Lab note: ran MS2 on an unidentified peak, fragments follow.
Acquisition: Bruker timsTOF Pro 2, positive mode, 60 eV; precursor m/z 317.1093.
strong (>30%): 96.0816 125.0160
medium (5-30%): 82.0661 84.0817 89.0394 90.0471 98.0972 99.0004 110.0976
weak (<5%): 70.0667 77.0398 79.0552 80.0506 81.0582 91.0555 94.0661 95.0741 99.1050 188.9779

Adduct [M+H]+ -> M = 317.1093 - 1.0073 = 316.1020 Da
formula_candidates=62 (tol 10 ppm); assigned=C14H21ClN2O2S; error=+2.5 ppm; rdbe=5
Identify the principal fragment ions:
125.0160 C7H6Cl+, loss of C7H16N2O2S; chlorobenzyl
110.0976 C7H12N+, loss of C7H10ClNO2S
98.0972 C6H12N+, loss of C8H10ClNO2S
96.0816 C6H10N+, loss of C8H12ClNO2S
89.0394 C7H5+, loss of C7H17ClN2O2S
84.0817 C5H10N+, loss of C9H12ClNO2S; tetrahydropyridinium (piperidine type)
82.0661 C5H8N+, loss of C9H14ClNO2S
Answer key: 2-chloro-3-methyl-N-[(1-methylpiperidin-3-yl)methyl]benzene-1-sulfonamide (C14H21ClN2O2S); SMILES Cc1cccc(S(=O)(=O)NCC2CCCN(C)C2)c1Cl
